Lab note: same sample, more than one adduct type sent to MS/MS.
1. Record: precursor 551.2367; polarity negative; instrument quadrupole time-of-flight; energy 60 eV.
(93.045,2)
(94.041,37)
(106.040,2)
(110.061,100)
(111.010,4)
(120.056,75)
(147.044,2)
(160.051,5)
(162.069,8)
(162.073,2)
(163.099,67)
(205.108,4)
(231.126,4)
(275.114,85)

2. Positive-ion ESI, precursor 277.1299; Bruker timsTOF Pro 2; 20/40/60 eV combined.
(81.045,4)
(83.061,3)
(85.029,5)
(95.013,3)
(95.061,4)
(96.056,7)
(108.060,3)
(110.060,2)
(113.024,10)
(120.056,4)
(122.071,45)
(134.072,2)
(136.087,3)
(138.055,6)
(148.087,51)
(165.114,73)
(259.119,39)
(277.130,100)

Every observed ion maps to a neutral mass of 276.1220 from 551.2367 as [2M-H]-, 276.1226 from 277.1299 as [M+H]+.
Formula: C13H16N4O3
Fragments: from the [2M-H]- precursor, 275.114 C13H15N4O3-, 163.099 C8H11N4-, 120.056 C6H6N3-, 110.061 C6H8NO-, 94.041 C4H4N3-
Smiles: O=C(O)C1CC1C(=O)N1CCN(c2cccnn2)CC1
